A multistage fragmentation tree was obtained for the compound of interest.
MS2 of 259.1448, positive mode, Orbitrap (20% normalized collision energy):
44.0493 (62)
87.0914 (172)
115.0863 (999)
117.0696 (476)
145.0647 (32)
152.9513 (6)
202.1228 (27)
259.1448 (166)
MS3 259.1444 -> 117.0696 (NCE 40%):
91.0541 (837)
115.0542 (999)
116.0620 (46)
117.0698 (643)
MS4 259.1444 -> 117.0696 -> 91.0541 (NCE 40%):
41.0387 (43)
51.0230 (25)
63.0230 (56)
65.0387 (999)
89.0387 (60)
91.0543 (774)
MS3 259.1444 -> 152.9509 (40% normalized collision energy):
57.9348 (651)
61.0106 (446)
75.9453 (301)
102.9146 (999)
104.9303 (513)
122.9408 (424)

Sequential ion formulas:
C15H19N2O2+ -(C6H10N2O2)-> C9H9+ -(C2H2)-> C7H7+
- Which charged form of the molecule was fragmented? [M+H]+
- Formula: C15H18N2O2
- Structure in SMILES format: O=C1CN(C(=O)C2Cc3ccccc3C2)CCCN1
